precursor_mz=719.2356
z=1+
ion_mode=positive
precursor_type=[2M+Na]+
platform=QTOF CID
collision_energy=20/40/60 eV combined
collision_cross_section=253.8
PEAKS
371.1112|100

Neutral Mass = 348.1222
Formula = C19H16N4O3
Precursor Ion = C38H32N8NaO6+
Fragments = 371.1112 C19H16N4NaO3+
